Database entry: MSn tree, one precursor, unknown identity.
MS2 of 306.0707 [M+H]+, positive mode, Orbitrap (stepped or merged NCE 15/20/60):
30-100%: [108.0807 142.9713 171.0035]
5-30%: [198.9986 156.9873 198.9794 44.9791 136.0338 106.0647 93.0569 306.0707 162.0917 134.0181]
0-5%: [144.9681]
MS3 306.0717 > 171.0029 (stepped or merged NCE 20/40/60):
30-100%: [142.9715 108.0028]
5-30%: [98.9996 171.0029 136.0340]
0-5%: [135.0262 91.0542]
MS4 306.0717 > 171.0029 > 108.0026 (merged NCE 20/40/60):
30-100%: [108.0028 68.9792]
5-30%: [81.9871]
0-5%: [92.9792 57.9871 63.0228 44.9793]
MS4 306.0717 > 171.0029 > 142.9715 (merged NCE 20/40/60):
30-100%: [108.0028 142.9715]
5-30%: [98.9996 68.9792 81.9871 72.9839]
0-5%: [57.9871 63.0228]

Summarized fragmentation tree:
C16H17ClNOS+ -(C8H9NO)-> C8H8ClS+ -(C2H4Cl)-> C6H4S+
C16H17ClNOS+ -(C8H9NO)-> C8H8ClS+ -(C2H4)-> C6H4ClS+
- So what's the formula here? C16H16ClNOS
- SMILES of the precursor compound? Cc1ccc(NC(=O)CCSc2ccc(Cl)cc2)cc1
